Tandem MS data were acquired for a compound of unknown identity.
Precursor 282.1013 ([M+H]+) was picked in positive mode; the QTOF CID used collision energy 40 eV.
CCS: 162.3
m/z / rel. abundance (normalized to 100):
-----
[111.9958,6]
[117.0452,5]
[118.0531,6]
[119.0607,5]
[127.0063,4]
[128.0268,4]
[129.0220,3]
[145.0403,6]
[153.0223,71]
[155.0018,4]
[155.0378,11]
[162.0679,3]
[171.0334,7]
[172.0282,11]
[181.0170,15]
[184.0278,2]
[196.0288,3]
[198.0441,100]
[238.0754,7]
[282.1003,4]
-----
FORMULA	C13H16ClN3O2
GROUPS	amide; aniline nitrogen; pyridine; morpholine; aryl chloride
SMILES	O1CCN(c2ncc(C(N)=O)cc2Cl)C2CCCC12
NAME	5-chloro-6-{octahydrocyclopenta[b][1,4]oxazin-4-yl}pyridine-3-carboxamide
